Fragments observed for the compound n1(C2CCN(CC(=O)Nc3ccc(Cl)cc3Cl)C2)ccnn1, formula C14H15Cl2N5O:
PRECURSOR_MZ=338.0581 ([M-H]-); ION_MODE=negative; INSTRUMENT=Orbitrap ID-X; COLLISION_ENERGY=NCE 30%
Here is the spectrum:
```
68.0246[999]
159.9715[130]
269.0234[93]
338.0562[481]
```
